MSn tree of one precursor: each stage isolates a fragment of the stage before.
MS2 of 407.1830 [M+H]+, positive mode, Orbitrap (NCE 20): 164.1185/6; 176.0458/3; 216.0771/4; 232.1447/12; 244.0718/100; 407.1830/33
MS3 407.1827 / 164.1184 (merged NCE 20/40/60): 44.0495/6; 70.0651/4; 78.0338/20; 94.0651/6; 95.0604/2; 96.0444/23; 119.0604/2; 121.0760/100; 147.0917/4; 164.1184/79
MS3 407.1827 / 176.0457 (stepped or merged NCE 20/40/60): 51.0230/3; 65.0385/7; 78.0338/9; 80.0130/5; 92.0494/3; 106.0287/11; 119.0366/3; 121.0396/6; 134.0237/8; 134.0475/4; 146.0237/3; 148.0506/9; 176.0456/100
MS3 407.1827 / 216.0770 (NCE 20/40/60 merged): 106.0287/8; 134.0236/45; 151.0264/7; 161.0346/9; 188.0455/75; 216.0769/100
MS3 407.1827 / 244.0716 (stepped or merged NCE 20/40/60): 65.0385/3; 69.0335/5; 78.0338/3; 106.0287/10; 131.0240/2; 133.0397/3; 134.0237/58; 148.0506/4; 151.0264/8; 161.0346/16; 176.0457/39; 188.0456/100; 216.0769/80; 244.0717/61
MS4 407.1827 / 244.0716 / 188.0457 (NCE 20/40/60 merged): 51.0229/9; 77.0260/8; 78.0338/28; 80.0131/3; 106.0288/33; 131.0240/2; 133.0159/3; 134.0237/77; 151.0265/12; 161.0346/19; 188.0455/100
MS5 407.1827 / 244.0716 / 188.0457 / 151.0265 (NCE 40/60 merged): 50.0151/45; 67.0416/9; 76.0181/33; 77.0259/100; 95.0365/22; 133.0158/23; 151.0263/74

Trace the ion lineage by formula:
C21H23N6O3+, minus C12H9N3O3 gives C9H14N3+
C21H23N6O3+, minus C13H17N3O gives C8H6N3O2+
C21H23N6O3+, minus C10H13N3O gives C11H10N3O2+
C21H23N6O3+, minus C9H13N3 gives C12H10N3O3+, minus C3H4O gives C9H6N3O2+
{"formula": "C21H22N6O3", "class": "Piperazines", "smiles": "C(CC(=O)N1CCN(c2ccccn2)CC1)Cn1ncn2c(cc3occc32)c1=O", "name": "7-{4-OXO-4-[4-(2-PYRIDYL)PIPERAZINO]BUTYL}FURO[2',3':4,5]PYRROLO[1,2-D][1,2,4]TRIAZIN-8(7H)-ONE"}
